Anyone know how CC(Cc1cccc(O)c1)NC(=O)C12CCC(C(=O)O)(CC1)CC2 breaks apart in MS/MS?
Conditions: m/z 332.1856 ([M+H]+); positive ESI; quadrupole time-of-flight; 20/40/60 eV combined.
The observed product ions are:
<peaks>
m/z 153.092: 100 = C9H13O2+,
m/z 332.186: 61 = C19H26NO4+,
m/z 107.086: 54 = C8H11+,
m/z 107.050: 54 = C7H7O+,
m/z 79.055: 27 = C6H7+,
m/z 135.081: 19 = C9H11O+,
m/z 198.113: 18 = C10H16NO3+,
m/z 77.039: 12 = C6H5+,
m/z 91.055: 11 = C7H7+,
m/z 111.045: 10 = C6H7O2+,
m/z 81.070: 9 = C6H9+,
m/z 181.087: 6 = C10H13O3+
</peaks>
